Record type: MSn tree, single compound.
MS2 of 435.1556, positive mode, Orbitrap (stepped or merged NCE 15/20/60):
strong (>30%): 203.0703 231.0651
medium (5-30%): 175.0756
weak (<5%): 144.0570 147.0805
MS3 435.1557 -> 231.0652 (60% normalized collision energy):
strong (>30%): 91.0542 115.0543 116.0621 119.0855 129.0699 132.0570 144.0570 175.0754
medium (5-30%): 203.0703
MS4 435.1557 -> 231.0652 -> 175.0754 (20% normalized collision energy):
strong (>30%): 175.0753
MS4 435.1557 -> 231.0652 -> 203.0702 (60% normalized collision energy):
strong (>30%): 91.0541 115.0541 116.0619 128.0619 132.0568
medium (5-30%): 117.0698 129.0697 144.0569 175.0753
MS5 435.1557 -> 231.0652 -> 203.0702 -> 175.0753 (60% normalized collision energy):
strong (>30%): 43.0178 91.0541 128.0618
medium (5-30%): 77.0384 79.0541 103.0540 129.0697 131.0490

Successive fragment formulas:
C24H23N2O6+ -(C11H12N2O2)-> C13H11O4+ -(C2O2)-> C11H11O2+
C24H23N2O6+ -(C11H12N2O2)-> C13H11O4+ -(CO)-> C12H11O3+ -(CO)-> C11H11O2+
Question: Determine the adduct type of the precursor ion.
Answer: [M+H]+
Question: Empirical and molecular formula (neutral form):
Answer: C24H22N2O6
Question: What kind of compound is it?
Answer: Carboxylic acids and derivatives
Question: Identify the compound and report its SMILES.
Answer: Cc1cc(O)c2c(C)c(CC(=O)NC(Cc3c[nH]c4ccccc34)C(=O)O)c(=O)oc2c1
